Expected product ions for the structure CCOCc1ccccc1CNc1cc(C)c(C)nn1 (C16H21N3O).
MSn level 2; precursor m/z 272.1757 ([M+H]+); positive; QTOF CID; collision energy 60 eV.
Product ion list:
(77.040 100%) [C6H5+]  (79.055 42%) [C6H7+]  (80.050 8%)  (91.055 22%) [C7H7+]  (103.055 61%) [C8H7+]  (105.070 75%) [C8H9+]  (107.061 11%) [C6H7N2+]  (109.077 6%) [C6H9N2+]  (115.055 6%) [C9H7+]  (116.051 7%) [C8H6N+]  (117.058 10%) [C8H7N+]  (118.065 9%) [C8H8N+]  (167.074 11%)  (169.077 16%)  (210.103 6%) [C13H12N3+]
CCS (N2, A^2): 163.0
